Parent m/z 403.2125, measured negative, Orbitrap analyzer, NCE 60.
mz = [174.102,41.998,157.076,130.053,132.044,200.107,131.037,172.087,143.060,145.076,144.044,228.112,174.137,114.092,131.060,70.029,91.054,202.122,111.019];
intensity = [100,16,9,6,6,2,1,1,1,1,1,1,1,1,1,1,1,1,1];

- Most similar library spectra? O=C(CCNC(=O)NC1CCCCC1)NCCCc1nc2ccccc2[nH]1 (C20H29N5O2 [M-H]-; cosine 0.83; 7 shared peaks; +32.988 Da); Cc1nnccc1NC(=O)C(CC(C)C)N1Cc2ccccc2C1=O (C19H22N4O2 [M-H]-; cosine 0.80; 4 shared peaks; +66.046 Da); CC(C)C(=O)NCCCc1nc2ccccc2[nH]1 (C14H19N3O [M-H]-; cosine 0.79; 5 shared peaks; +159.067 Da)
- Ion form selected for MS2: [M-H]-
- Candidate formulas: C13H30F2N6O6 (+0.7 ppm), C24H28N4O2 (-3.6 ppm), C13H34Cl2N8O2 (+4.0 ppm); 38 CHNOPSFCl formulas within 5 ppm
- what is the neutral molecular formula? C24H28N4O2
- Parent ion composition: C24H27N4O2-
- Proposed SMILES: CC(C)CC(C(=O)NCCCc1nc2ccccc2[nH]1)N1Cc2ccccc2C1=O
